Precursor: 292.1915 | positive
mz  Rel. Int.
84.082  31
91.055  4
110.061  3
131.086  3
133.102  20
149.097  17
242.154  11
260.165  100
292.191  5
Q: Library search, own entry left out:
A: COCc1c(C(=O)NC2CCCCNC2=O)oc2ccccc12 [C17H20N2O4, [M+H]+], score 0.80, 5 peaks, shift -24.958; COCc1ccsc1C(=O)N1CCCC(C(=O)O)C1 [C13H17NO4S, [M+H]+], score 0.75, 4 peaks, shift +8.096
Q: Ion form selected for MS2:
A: [M+H]+
Q: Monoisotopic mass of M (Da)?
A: 291.1834
Q: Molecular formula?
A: C17H25NO3
Q: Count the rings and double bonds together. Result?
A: 6
Q: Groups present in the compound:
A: amide, alcohol, methoxy, benzene ring
Q: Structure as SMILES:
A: COC1(CNC(=O)C(C)(O)C(C)c2ccccc2)CCC1
Q: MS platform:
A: Bruker timsTOF Pro 2
Q: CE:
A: 20 eV
Q: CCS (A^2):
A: 169.1
